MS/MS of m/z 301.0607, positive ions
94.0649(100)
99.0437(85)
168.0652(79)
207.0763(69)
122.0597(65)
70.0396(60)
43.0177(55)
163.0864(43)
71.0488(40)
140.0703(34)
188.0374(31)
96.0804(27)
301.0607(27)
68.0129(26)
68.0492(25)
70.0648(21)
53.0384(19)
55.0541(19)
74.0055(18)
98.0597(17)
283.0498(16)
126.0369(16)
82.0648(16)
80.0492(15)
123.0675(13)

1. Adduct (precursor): [M+H]+
2. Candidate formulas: C8H6F2N8O3 (+1.1 ppm), C10H12N4O5S (+1.9 ppm), C11H8N8OS (-2.5 ppm); 33 CHNOPSFCl formulas within 5 ppm
3. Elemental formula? C10H12N4O5S
4. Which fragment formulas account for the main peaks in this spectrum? 188.0374 C7H10NO3S+, 168.0652 C8H10NO3+, 140.0703 C7H10NO2+, 122.0597 C7H8NO+, 99.0437 C5H7O2+, 71.0488 C4H7O+, 70.0396 C2H4N3+, 43.0177 C2H3O+
5. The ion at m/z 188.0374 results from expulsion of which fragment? C3H3N3O2
6. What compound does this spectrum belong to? Tazobactam
7. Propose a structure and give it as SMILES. CC1(Cn2ccnn2)C(C(=O)O)N2C(=O)CC2S1(=O)=O
8. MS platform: Orbitrap ID-X, MSn scans merged into one pseudo-MS2
9. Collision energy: stepped or merged NCE 20/30/40/60
